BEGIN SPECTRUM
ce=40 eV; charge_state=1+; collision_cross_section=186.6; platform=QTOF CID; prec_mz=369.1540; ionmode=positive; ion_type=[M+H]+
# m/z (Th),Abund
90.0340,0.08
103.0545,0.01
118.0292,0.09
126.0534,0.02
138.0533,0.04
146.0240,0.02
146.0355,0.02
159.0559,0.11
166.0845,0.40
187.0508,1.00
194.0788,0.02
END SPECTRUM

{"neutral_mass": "368.1460", "candidate_formulas": "C17H19F3N4O2 (+1.9 ppm), C9H23F3N6O4S (+3.7 ppm), C22H24O3S (+5.7 ppm), C13H25ClF4N2O3 (-6.1 ppm), C16H25N4O2PS (+8.5 ppm); 89 CHNOPSFCl formulas within 10 ppm", "formula": "C17H19F3N4O2", "precursor_ion": "C17H20F3N4O2+", "fragments": "187.0508 C10H7N2O2+, 166.0845 C7H11F3N+, 118.0292 C7H4NO+", "smiles": "Cc1nnc(-c2ccc(C(=O)N3CCCN(CC(F)(F)F)CC3)cc2)o1", "name": "1-[4-(5-methyl-1,3,4-oxadiazol-2-yl)benzoyl]-4-(2,2,2-trifluoroethyl)-1,4-diazepane"}
